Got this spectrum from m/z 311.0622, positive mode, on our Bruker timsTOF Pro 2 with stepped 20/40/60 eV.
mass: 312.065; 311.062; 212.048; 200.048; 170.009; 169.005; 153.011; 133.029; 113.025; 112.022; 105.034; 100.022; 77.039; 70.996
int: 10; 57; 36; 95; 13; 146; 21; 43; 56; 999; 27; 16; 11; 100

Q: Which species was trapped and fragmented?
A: [M+H]+
Q: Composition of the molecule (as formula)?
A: C14H15ClN2O2S
Q: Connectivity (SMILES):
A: Cc1ncc(CN(C)Cc2cccc(C(=O)O)c2Cl)s1
